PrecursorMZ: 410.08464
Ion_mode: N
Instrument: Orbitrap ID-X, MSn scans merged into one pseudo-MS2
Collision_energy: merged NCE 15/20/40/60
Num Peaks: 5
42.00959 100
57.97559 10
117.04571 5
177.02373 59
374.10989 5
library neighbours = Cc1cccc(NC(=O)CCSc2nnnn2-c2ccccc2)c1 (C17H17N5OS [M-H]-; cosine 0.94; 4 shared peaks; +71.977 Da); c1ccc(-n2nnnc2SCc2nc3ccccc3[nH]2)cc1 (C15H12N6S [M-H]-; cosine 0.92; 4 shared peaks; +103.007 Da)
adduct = [M+Cl]-
candidate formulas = C20H17N5OS (-0.4 ppm), C14H19ClF5N3O (+4.2 ppm), C13H19F5N3O2P (+4.6 ppm); 53 CHNOPSFCl formulas within 5 ppm
formula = C20H17N5OS
rdbe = 15
smiles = O=C(CCSc1nnnn1-c1ccccc1)Nc1cccc2ccccc12
